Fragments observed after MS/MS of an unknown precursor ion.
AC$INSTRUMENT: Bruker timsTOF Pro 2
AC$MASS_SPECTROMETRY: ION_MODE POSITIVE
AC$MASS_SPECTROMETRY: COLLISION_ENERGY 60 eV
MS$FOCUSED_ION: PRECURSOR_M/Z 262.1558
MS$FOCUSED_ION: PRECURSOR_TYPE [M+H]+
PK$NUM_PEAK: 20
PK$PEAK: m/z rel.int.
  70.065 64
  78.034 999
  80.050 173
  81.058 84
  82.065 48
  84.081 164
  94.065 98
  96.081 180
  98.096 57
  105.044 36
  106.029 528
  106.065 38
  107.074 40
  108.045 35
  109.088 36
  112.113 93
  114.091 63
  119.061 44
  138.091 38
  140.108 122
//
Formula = C14H19N3O2
Smiles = O=C(NCC1CN2CCCC2CO1)c1ccncc1
